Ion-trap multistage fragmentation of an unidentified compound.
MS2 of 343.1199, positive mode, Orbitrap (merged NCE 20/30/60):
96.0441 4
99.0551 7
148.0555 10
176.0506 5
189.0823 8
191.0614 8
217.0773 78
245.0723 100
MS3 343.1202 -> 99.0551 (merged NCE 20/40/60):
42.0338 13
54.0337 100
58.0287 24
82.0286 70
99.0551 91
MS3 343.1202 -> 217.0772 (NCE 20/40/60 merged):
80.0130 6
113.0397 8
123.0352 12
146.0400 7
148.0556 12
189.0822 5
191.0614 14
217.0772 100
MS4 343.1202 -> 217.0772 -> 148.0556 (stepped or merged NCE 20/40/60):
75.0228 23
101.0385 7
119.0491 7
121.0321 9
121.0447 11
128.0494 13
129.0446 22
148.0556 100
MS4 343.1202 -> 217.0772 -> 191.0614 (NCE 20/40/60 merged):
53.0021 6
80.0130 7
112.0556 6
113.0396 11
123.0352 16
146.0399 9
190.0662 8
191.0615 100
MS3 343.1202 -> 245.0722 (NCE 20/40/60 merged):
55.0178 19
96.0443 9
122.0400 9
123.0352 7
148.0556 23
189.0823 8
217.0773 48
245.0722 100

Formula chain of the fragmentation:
C17H16FN4O3+ -(C13H9FN2O2)-> C4H7N2O+
C17H16FN4O3+ -(C5H6N2O2)-> C12H10FN2O+ -(C2H2)-> C10H8FN2O+
C17H16FN4O3+ -(C4H6N2O)-> C13H10FN2O2+
ADDUCT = [M+H]+
FORMULA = C17H15FN4O3
SMILES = Cc1cc(NC(=O)C(C)n2nc(-c3ccc(F)cc3)ccc2=O)on1
